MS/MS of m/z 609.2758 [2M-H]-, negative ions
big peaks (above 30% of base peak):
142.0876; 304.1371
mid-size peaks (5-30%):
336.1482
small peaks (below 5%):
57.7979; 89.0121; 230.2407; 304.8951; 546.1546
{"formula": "C17H20FNO3", "groups": "carboxylic acid; amide; benzene ring; piperidine; aryl fluoride", "name": "1-[4-(4-fluorophenyl)but-3-enoyl]-3-methylpiperidine-4-carboxylic acid", "smiles": "CC1CN(C(=O)CC=Cc2ccc(F)cc2)CCC1C(=O)O", "instrument": "Bruker timsTOF Pro 2", "collision_energy": "40 eV", "ccs": "247.4"}
